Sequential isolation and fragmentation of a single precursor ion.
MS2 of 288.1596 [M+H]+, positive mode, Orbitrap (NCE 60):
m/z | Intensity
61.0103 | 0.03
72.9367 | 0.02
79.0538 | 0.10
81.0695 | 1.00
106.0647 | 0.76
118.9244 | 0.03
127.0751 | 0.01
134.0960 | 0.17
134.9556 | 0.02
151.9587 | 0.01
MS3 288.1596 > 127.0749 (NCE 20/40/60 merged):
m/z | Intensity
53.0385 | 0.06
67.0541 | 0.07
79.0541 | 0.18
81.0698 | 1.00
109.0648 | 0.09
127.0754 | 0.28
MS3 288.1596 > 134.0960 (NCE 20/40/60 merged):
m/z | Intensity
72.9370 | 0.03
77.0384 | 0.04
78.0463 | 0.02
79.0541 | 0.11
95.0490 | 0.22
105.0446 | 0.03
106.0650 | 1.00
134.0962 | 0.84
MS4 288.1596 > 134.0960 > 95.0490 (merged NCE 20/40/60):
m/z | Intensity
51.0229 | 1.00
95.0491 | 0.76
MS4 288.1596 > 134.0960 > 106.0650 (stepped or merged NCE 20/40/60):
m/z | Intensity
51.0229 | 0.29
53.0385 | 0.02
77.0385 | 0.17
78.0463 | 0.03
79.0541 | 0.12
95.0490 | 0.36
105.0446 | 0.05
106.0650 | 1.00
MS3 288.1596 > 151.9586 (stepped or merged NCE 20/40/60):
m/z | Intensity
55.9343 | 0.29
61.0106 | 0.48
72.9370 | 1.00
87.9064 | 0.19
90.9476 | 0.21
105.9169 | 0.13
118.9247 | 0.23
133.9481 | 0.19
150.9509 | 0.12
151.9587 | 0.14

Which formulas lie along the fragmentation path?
C17H22NO3+ -(C10H11NO)-> C7H11O2+
C17H22NO3+ -(C8H10O3)-> C9H12N+ -(C2H4)-> C7H8N+
FORMULA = C17H21NO3
SMILES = O=C(O)C1CCC(C(=O)N2CCCc3ccccc32)CC1
